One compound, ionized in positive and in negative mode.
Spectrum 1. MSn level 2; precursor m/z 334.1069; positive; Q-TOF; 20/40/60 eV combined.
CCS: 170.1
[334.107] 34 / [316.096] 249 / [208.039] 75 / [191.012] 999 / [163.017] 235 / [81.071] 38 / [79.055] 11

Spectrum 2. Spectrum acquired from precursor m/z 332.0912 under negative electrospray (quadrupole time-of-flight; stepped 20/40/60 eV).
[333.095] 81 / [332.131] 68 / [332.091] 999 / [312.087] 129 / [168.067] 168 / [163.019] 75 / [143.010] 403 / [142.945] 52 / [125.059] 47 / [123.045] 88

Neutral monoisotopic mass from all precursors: 333.0996 from 334.1069 as [M+H]+; 333.0985 from 332.0912 as [M-H]-.
Q: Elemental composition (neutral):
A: C15H15F4NO3
Q: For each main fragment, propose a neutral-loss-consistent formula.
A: from the [M+H]+ precursor, 316.096 C15H14F4NO2+; 81.071 C6H9+
Q: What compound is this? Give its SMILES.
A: O=C(NC1CCC(C(=O)O)CC1)c1cc(C(F)(F)F)ccc1F
Q: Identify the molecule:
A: 4-[2-fluoro-5-(trifluoromethyl)benzamido]cyclohexane-1-carboxylic acid
